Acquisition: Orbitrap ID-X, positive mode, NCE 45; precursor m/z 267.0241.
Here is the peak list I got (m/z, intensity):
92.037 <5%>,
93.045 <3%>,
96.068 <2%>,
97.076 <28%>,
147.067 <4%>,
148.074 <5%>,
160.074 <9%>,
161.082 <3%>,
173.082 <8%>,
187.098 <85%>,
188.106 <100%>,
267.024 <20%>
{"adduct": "[M+H]+", "formula": "C10H11BrN4", "smiles": "Brc1c[nH]c(-c2nnc3n2CCCC3)c1"}
